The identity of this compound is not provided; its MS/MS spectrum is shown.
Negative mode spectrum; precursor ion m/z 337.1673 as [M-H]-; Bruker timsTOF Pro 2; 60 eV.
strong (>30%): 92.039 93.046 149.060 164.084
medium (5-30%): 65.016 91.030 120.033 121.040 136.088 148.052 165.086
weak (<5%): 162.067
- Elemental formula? C19H22N4O2
- Which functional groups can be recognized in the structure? amide, urea, benzene ring, pyridine
- Connectivity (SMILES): CN(C)C(=O)c1cc(NC(=O)NC(c2ccccc2)C2CC2)ccn1
